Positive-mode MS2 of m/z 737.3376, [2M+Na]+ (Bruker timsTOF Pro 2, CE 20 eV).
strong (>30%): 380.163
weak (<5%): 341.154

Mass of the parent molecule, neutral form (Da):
357.1740
Which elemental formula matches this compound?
C21H24FNO3
Note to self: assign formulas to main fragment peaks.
380.163 C21H24FNNaO3+
Annotated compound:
N-cyclopropyl-3-(2-fluorophenyl)-N-[(4-hydroxy-3-methoxyphenyl)methyl]-2-methylpropanamide
Structural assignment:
COc1cc(CN(C(=O)C(C)Cc2ccccc2F)C2CC2)ccc1O
